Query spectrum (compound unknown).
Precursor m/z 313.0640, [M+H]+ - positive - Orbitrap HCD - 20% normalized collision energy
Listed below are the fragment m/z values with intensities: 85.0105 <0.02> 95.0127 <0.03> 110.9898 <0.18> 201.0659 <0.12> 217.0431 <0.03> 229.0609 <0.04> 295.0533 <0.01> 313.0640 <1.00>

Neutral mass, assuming [M+H]+: 313.0640 - 1.0073 = 312.0567 Da.
Within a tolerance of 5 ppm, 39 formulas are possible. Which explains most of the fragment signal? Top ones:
C16H12N2O3S -0.4 ppm, 100%
C8H14ClFN6O2S -1.4 ppm, 100%
C9H18ClN4O2PS -3.0 ppm, 98%
C13H13FN2O4S -4.1 ppm, 98%
C9H9FN8O2S +4.5 ppm, 98%
Coverage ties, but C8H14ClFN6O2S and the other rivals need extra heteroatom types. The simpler C16H12N2O3S is right (-0.4 ppm; RDBE 12).
With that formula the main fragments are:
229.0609 C12H9N2O3+, loss of C4H4S
201.0659 C11H9N2O2+, loss of C5H4OS
110.9898 C5H3OS+, loss of C11H10N2O2
95.0127 C5H3O2+, loss of C11H10N2OS
Spectrum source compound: O=C(Nc1ccc(NC(=O)c2cccs2)cc1)c1ccco1, C16H12N2O3S.
